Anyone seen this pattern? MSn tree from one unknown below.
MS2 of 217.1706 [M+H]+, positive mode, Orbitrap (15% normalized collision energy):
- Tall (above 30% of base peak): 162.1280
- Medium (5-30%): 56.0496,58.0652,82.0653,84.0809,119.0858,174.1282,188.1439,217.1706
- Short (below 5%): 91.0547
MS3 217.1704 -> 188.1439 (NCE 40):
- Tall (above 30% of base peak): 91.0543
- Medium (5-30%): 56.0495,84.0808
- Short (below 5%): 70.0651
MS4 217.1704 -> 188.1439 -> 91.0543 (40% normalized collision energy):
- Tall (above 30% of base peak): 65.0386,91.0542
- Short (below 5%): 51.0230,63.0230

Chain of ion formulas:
C14H21N2+ -(CH3N)-> C13H18N+ -(C6H11N)-> C7H7+
Question: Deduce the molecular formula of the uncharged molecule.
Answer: C14H20N2
Question: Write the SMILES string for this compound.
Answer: c1ccc(C2CC2NC2CCNCC2)cc1
Question: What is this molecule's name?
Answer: GSK-LSD1
